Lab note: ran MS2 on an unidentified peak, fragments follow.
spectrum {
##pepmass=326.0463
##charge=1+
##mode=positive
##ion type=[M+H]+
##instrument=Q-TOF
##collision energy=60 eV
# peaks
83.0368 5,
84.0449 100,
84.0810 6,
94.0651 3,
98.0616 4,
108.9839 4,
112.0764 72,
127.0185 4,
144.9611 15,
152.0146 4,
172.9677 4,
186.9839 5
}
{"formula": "C14H13Cl2N3O2", "smiles": "CCN1CC(c2nc(-c3cc(Cl)cc(Cl)c3)no2)CC1=O"}
